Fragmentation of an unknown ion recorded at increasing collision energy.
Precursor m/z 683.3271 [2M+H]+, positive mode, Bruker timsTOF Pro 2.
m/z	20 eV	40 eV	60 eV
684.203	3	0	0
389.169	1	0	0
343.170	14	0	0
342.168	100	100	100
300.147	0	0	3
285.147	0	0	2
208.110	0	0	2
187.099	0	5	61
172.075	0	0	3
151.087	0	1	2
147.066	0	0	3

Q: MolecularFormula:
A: C16H19N7O2
Q: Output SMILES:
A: Cn1c(N2CCC(Nc3cccc4nncn34)C2)cc(=O)n(C)c1=O
